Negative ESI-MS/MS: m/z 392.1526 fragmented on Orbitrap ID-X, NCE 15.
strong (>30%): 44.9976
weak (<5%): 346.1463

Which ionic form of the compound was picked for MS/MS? [M+HCOO]-. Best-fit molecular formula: C19H25NO3S. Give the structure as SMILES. COc1ccc(CCC(=O)NCCC(CCO)c2cccs2)cc1.
